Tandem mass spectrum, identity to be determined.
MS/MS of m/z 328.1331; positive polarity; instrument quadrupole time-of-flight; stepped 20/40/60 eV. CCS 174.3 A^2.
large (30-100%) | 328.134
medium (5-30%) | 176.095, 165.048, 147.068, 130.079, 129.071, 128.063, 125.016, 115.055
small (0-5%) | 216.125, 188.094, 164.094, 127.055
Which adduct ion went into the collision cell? [M+H]+. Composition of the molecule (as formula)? C17H18ClN5. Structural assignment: Cc1nc(N2CCCC2c2ccc(Cl)cc2)c2cnn(C)c2n1.
